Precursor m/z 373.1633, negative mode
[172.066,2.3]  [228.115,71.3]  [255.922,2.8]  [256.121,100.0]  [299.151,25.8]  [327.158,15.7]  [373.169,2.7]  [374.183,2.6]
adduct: [M+HCOO]-
candidate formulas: C13H29O7P (0.0 ppm), C16H20N6O2 (+1.0 ppm), C18H26F2OS (-6.5 ppm), C16H22F6 (+7.7 ppm), C12H26ClFN4O3 (-8.1 ppm); 41 CHNOPSFCl formulas within 10 ppm
formula: C16H20N6O2
fragments: 327.158 C16H19N6O2-; 256.121 C13H14N5O-; 228.115 C13H14N3O-
smiles: CCNC(=O)N1CCN(C(=O)c2cccc(-n3ccnn3)c2)CC1
name: N-ethyl-4-[3-(1H-1,2,3-triazol-1-yl)benzoyl]piperazine-1-carboxamide
instrument: Bruker timsTOF Pro 2
collision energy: 20 eV
ccs: 187.8
